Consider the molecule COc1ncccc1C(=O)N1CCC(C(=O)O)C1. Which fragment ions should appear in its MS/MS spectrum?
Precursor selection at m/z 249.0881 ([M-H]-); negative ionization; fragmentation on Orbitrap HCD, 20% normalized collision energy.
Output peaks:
41.9981 [3] [CNO-]
94.0293 [31] [C5H4NO-]
108.0450 [5] [C6H6NO-]
205.0975 [82] [C11H13N2O2-]
217.0611 [4] [C11H9N2O3-]
249.0874 [100] [C12H13N2O4-]
